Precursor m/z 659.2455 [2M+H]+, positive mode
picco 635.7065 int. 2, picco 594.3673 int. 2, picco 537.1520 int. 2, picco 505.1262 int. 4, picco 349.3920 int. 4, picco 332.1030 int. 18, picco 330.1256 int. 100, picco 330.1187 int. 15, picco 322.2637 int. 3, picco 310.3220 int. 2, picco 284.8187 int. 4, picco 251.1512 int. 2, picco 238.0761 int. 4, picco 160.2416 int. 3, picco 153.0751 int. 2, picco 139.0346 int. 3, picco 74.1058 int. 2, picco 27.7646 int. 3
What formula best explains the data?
C17H19N3O2S
State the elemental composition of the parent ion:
C34H39N6O4S2+
MS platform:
Bruker timsTOF Pro 2
CE:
20 eV
Collision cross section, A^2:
244.3
